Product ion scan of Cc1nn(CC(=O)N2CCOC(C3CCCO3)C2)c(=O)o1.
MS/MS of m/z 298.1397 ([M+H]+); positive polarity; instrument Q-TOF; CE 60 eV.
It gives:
tall (> 30 %): [98.061]
medium (5–30 %): [126.092 124.076 110.097 97.065 96.081 86.060 80.050 79.055 77.039]
short (≤ 5 %): [125.035 111.069 110.060 108.083 97.040 96.056 94.065 84.044 74.061 70.029]
CCS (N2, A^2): 163.3
